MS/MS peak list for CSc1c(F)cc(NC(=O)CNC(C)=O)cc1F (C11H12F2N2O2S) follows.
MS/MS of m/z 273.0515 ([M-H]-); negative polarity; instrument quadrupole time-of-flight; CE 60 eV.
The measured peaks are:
mz,intensity
74.004,220
110.972,937
117.976,756
137.982,999
157.989,521
158.996,793
172.005,90
185.984,850
186.991,29
Collision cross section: 160.3
